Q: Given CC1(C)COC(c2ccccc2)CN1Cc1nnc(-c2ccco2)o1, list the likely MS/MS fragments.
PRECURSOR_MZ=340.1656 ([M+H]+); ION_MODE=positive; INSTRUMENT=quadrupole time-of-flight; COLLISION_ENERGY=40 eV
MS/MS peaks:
m/z 132.081 (100) | 204.139 (48) | 105.070 (32) | 117.058 (13) | 130.066 (7) | 134.097 (5) | 91.055 (5) | 115.055 (3) | 174.128 (2).
CCS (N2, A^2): 186.1
